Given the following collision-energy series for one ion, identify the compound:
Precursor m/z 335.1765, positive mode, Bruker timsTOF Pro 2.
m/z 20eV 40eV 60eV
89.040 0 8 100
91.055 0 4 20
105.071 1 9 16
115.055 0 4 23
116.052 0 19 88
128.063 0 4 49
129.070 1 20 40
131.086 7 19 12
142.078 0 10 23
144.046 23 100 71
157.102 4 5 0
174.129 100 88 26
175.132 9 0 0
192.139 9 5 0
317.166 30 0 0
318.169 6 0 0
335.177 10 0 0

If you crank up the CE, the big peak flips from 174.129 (C12H16N+) to 89.040 (C7H5+).
Which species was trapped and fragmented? [M+H]+
Main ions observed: 317.166 C21H21N2O+, 174.129 C12H16N+, 144.046 C9H6NO+, 142.078 C11H10+, 131.086 C10H11+, 129.070 C10H9+, 128.063 C10H8+, 116.052 C8H6N+
Which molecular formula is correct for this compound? C21H22N2O2
Compound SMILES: O=C(c1cc2ccccc2[nH]1)N1CCC(c2ccccc2CO)CC1
Q: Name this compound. {2-[1-(1H-indole-2-carbonyl)piperidin-4-yl]phenyl}methanol
